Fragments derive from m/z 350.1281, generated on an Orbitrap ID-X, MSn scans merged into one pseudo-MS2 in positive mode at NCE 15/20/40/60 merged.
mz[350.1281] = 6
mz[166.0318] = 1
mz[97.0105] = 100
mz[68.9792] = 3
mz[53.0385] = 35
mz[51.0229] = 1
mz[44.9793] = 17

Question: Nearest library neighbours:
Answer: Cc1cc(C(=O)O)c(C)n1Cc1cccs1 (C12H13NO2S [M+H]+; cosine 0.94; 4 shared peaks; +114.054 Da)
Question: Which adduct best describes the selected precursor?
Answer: [M+H]+
Question: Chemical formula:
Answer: C15H19N5O3S
Question: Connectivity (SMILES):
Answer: c1ccc(Cn2cc(C(=O)N3CCN(C(=O)C(C)O)CC3)nn2)s1
